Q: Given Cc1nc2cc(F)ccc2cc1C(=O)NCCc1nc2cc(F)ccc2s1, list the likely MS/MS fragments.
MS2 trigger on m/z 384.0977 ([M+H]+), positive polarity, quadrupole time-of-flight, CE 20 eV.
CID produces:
# low [0-5%]
217.0774 [C12H10FN2O+]
# mid [5-30%]
180.0283 [C9H7FNS+] 205.0776 [C11H10FN2O+]
# high [30-100%]
384.0986 [C20H16F2N3OS+] 188.0512 [C11H7FNO+]
